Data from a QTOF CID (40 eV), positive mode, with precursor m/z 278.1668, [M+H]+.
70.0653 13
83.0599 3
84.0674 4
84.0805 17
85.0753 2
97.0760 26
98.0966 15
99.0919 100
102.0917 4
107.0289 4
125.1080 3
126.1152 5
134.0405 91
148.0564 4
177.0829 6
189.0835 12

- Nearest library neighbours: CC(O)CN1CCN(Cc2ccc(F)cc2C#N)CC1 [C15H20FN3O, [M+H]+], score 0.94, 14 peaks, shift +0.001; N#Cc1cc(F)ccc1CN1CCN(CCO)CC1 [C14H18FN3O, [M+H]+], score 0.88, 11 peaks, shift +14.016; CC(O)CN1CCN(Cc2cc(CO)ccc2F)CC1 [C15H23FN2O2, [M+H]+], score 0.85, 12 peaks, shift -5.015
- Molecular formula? C15H20FN3O
- Structure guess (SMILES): Fc1ccc(C#N)cc1CN1CCN(CC(C)O)CC1
